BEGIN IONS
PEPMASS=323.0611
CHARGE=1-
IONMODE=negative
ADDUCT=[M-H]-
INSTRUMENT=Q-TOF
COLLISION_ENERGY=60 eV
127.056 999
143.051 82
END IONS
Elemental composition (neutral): C16H12N4O2S. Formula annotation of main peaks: 127.056 C10H7-. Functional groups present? sulfonamide, benzene ring, pyridine. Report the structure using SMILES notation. O=S(=O)(Nc1nnc2ccccn12)c1cccc2ccccc12.
